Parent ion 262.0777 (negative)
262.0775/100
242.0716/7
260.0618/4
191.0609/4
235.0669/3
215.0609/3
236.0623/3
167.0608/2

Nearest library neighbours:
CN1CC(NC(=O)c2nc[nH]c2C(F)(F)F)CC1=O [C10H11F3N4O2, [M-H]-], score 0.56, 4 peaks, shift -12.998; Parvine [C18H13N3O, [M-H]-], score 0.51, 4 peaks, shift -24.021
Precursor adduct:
[M-H]-
What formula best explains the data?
C16H10FN3
Substructures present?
benzene ring; pyridine; indole; aryl fluoride
Connectivity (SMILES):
[nH]1c2cc(-c3ccc(F)nc3)ccc2c2cnccc12
Instrument:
Orbitrap ID-X
Which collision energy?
60% (normalized)
